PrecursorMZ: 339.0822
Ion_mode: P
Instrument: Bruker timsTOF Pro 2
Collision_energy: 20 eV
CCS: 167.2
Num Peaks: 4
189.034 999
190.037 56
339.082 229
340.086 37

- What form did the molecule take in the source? [M+H]+
- What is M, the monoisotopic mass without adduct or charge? 338.0737
- Formulas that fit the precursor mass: C11H15FN2O9 (-3.7 ppm), C15H15FN2O4S (+3.7 ppm), C14H14F4O5 (-8.3 ppm), C12H17ClF2N4OS (-9.0 ppm); 110 CHNOPSFCl formulas within 10 ppm
- Give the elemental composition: C15H15FN2O4S
- The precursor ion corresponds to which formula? C15H16FN2O4S+
- Identify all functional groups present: methoxy; sulfonamide; benzene ring; pyridine; aryl fluoride
- Assigned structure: COc1ccc(S(=O)(=O)NC2CCOc3ccc(F)cc32)cn1
